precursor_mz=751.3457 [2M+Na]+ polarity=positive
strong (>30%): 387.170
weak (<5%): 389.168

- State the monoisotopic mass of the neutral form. 364.1787
- Which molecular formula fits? C22H24N2O3
- Rings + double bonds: 12
- MS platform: Bruker timsTOF Pro 2
- Collision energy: 40 eV
- Collision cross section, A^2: 271.3
